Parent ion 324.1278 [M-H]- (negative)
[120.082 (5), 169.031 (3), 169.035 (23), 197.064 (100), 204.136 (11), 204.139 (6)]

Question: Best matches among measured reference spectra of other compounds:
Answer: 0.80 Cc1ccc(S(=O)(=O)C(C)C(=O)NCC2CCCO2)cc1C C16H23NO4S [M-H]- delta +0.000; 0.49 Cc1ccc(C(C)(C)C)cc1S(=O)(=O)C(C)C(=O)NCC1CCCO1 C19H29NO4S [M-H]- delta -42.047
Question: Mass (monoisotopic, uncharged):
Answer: 325.1348
Question: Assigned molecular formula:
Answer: C16H23NO4S
Question: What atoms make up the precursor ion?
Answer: C16H22NO4S-
Question: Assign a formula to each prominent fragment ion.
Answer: 197.064 C10H13O2S-, 169.035 C8H9O2S-, 120.082 C8H10N-
Question: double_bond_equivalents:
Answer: 6
Question: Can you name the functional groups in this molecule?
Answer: amide, sulfone, benzene ring
Question: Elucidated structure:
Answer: Cc1ccc(S(=O)(=O)C(C)C(=O)NCC2CCCO2)c(C)c1
Question: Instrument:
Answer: Bruker timsTOF Pro 2
Question: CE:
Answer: 20 eV
Question: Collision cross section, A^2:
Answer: 177.9
